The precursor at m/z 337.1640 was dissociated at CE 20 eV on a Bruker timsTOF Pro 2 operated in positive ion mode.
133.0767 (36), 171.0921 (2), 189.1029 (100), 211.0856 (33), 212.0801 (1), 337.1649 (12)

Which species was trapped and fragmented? [M+Na]+. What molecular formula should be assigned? C17H22N4O2. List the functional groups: lactam; aniline nitrogen; benzene ring. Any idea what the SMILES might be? CCCCc1nc(CN2CC(C)C(=O)Nc3ccccc32)no1.
